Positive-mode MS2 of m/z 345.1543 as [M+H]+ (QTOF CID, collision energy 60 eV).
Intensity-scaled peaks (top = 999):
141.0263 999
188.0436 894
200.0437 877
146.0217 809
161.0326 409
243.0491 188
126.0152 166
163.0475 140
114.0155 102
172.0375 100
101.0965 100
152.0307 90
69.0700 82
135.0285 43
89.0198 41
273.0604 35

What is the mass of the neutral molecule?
344.1460
What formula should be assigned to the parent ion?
C15H20F3N4O2+
Peak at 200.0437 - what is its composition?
C8H5F3N3+
Neutral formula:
C15H19F3N4O2
Sum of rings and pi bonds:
7
Please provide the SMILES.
CCC(C)C(OC)C(=O)NCc1nnc2ccc(C(F)(F)F)cn12
Compound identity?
2-methoxy-3-methyl-N-{[6-(trifluoromethyl)-[1,2,4]triazolo[4,3-a]pyridin-3-yl]methyl}pentanamide
